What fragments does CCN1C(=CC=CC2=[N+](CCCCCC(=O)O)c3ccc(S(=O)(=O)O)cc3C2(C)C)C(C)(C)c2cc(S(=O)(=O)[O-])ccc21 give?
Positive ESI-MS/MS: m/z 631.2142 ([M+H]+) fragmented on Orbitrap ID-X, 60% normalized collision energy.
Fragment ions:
69.0697, 355 C5H9+;
180.0811, 223;
195.1045, 999;
196.1129, 151 C14H14N+;
212.1077, 161;
224.0378, 164 C10H10NO3S+;
238.0534, 192 C11H12NO3S+;
252.0694, 730 C12H14NO3S+;
276.0698, 168 C14H14NO3S+;
278.0862, 216;
292.0648, 233 C14H14NO4S+;
338.1066, 323 C16H20NO5S+;
352.1220, 167 C17H22NO5S+
